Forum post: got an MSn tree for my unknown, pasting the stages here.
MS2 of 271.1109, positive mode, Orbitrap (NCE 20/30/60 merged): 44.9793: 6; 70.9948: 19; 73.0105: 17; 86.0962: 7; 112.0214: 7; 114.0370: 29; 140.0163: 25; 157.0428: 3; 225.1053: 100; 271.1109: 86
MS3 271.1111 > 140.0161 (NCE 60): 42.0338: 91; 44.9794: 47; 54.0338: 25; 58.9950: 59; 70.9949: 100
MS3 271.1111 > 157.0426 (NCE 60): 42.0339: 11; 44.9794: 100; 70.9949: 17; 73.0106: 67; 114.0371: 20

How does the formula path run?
C12H19N2O3S+ -(C6H13NO2)-> C6H6NOS+
C12H19N2O3S+ -(C6H10O2)-> C6H9N2OS+
{"adduct": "[M+H]+", "formula": "C12H18N2O3S", "smiles": "c1(C)nc(C)sc1C(=O)NC(C(=O)O)C(C)CC"}
